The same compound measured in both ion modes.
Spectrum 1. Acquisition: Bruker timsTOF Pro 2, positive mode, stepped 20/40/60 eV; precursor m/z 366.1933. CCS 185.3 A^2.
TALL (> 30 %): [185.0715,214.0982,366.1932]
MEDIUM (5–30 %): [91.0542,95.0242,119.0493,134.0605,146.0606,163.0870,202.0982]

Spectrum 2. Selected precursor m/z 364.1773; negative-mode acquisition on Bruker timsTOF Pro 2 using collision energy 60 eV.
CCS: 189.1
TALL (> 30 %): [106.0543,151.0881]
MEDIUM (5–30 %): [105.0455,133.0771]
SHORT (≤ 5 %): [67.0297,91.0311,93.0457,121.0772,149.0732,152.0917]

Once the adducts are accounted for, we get 365.1860 from 366.1933 as [M+H]+; 365.1846 from 364.1773 as [M-H]-.
FORMULA	C20H23N5O2
FRAGMENTS	from the [M+H]+ precursor, 214.0982 C12H12N3O+, 202.0982 C11H12N3O+, 185.0715 C11H9N2O+, 146.0606 C9H8NO+, 119.0493 C8H7O+
NAME	rac-3-[(1H-imidazol-1-yl)methyl]-N-{[(2R,3S)-2-(1H-pyrazol-4-yl)oxan-3-yl]methyl}benzamide
SMILES	O=C(NCC1CCCOC1c1cn[nH]c1)c1cccc(Cn2ccnc2)c1
